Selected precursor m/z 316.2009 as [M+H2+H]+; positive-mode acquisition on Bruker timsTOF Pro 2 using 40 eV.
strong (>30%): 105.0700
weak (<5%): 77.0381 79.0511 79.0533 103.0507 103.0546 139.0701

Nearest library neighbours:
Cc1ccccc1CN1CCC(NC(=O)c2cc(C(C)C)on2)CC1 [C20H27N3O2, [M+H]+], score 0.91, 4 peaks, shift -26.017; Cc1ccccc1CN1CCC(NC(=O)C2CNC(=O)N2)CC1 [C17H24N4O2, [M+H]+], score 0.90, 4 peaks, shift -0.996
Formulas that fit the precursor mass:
C13H24ClN7 (-0.6 ppm), C18H23N3O2 (-3.4 ppm), C13H26F3N3S (-6.3 ppm), C13H23N5O4 (+9.5 ppm); 24 CHNOPSFCl formulas within 10 ppm
Proposed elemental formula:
C18H23N3O2
Elemental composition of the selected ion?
C18H26N3O2+
Signature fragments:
77.0381 = phenyl
Which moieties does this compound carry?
amide, benzene ring, piperidine, pyrazole
Suggested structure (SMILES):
O=C(COCCc1ccccc1)N1CCCC(n2cccn2)C1
Can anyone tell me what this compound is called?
2-(2-phenylethoxy)-1-[3-(1H-pyrazol-1-yl)piperidin-1-yl]ethan-1-one
